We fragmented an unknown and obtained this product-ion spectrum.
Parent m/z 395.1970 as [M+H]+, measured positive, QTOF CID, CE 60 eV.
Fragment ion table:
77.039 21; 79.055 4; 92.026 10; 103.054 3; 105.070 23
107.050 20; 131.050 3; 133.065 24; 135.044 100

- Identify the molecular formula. C23H26N2O4
- Candidate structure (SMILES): COc1ccc(C(=O)N2CCN(C(=O)CC3CCOc4ccccc43)CC2)cc1
